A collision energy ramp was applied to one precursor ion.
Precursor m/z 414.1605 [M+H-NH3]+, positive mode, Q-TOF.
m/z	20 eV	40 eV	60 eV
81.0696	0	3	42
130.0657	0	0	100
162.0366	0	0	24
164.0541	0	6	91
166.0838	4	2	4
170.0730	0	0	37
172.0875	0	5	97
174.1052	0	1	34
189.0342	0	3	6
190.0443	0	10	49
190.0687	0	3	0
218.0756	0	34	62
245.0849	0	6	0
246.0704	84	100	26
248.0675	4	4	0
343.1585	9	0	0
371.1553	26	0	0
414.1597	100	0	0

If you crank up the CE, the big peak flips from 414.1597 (C20H24N5O3S+) to 130.0657 (C9H8N+).
Assign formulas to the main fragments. 371.1553 C19H23N4O2S+; 246.0704 C12H12N3OS+; 218.0756 C11H12N3S+; 190.0443 C9H8N3S+; 172.0875 C10H10N3+; 164.0541 C9H10NS+; 162.0366 C9H8NS+; 130.0657 C9H8N+. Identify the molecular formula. C20H26N6O3S. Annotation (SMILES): CCc1ccccc1-n1cnnc1SCC(=O)NC1CCC(C(=O)NC(N)=O)CC1.
